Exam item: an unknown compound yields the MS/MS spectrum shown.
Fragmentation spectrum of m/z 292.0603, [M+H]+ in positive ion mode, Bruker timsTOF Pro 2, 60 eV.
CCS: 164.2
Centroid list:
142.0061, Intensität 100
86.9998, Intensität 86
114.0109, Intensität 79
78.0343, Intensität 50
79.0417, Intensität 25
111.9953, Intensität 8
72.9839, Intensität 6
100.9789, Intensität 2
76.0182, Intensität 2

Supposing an [M+H]+ ion, M works out to 292.0603 - 1.0073 = 291.0530 Da.
formula_candidates=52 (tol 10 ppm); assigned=C12H10ClN5O2; error=+2.5 ppm; rdbe=10
Proposed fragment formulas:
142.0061 C6H5ClNO+, loss of C6H6N4O
114.0109 C5H5ClN+, loss of C7H6N4O2
111.9953 C5H3ClN+, loss of C7H8N4O2
79.0417 C5H5N+, loss of C7H6ClN4O2
78.0343 C5H4N+, loss of C7H7ClN4O2
Interpreted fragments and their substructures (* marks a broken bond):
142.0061 *C(=O)c1cc(Cl)cn1C
114.0109 *c1cc(Cl)cn1C
111.9953 *c1cc(Cl)cn1C
79.0417 *c1cc(*)n(C)c1
These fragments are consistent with 4-chloro-N-[5-(furan-2-yl)-4H-1,2,4-triazol-3-yl]-1-methyl-1H-pyrrole-2-carboxamide, C12H10ClN5O2 (Cn1cc(Cl)cc1C(=O)Nc1nnc(-c2ccco2)[nH]1).
